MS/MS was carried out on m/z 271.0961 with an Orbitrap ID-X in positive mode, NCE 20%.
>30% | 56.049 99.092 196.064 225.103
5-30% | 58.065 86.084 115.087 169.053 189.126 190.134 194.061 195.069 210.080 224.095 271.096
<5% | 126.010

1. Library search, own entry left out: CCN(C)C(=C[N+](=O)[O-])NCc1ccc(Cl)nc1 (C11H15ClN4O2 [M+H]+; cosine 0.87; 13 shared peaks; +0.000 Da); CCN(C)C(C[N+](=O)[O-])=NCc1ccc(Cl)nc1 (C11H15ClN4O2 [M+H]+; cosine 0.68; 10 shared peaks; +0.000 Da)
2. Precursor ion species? [M+H]+
3. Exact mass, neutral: 270.0884
4. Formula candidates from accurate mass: C8H18N2O6S (+1.0 ppm), C16H14O4 (-1.4 ppm), C11H15ClN4O2 (+1.7 ppm), C17H15FS (+3.6 ppm), C11H17F3O2S (-4.9 ppm); 17 CHNOPSFCl formulas within 5 ppm
5. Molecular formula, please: C11H15ClN4O2
6. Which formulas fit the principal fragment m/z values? 225.103 C11H16ClN3+; 224.095 C11H15ClN3+; 196.064 C9H11ClN3+; 194.061 C10H11ClN2+; 169.053 C8H10ClN2+; 99.092 C5H11N2+; 86.084 C4H10N2+; 56.049 C3H6N+
